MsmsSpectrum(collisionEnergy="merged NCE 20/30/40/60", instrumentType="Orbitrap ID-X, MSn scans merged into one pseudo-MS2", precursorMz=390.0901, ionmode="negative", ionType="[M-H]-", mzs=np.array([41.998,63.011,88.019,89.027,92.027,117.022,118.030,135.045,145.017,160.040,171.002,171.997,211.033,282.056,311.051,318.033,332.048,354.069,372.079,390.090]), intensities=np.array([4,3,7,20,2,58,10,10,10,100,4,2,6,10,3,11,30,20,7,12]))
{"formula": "C20H19ClFNO4", "smiles": "CC(=O)c1ccc2c(c1)C(NC(=O)c1ccc(F)c(Cl)c1)C(O)C(C)(C)O2", "name": "Tonabersat"}
